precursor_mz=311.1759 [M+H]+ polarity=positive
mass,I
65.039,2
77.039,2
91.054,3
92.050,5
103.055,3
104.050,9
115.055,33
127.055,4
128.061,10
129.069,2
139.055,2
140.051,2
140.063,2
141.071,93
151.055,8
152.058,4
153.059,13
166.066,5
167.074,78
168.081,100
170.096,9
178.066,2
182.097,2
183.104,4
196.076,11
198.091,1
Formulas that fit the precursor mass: C14H25F3N2S (-1.4 ppm), C19H22N2O2 (+1.6 ppm), C14H28FO4P (-7.4 ppm), C12H27FN4S2 (+8.1 ppm); 25 CHNOPSFCl formulas within 10 ppm. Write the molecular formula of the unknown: C19H22N2O2. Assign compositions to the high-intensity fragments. 168.081 C12H10N+, 167.074 C12H9N+, 153.059 C11H7N+. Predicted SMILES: c1cccc(-c2ccc(C(=O)NCCC3CCCO3)c(C)n2)c1. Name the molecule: 2-methyl-N-[2-(oxolan-2-yl)ethyl]-6-phenylpyridine-3-carboxamide. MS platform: Bruker timsTOF Pro 2. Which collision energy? 60 eV. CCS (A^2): 181.5.
